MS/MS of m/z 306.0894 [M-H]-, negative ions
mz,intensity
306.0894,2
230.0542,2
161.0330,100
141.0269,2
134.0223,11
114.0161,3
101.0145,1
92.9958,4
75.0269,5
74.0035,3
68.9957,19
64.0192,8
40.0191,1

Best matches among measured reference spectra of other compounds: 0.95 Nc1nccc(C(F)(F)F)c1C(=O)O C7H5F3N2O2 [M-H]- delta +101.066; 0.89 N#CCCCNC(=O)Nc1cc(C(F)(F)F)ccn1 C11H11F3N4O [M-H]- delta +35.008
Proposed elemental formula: C12H16F3N3OS
Index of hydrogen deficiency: 5
In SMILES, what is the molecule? CC(C)SCCNC(=O)Nc1cc(C(F)(F)F)ccn1
Instrument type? Orbitrap ID-X, MSn scans merged into one pseudo-MS2
Collision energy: NCE 20/30/40/60 merged
